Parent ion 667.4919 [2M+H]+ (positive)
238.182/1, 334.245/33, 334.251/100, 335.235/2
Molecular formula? C19H31N3O2
Give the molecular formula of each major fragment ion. 334.251 C19H32N3O2+
Total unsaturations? 6
Functional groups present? amide, piperidine, pyrazole
Assigned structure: Cc1c(C2OCCC2C(=O)N2CCCC(C(C)(C)C)C2)cnn1C
MS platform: Bruker timsTOF Pro 2
Energy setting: 20 eV
Collision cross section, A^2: 272.3
